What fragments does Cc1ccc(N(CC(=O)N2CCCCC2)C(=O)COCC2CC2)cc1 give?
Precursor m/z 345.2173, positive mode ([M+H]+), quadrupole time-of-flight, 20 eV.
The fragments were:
86.097	9	C5H12N+
120.081	13	C8H10N+
134.097	13	C9H12N+
174.128	7	C12H16N+
178.087	57	C10H12NO2+
190.087	3	C11H12NO2+
204.139	7	C13H18NO+
206.082	79	C11H12NO3+
232.134	54	C14H18NO2+
233.165	2	C14H21N2O+
245.165	5	C15H21N2O+
260.129	100	C15H18NO3+
273.160	4	C16H21N2O2+
291.171	10	C16H23N2O3+
345.218	13	C20H29N2O3+
Ion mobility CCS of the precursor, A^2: 185.7
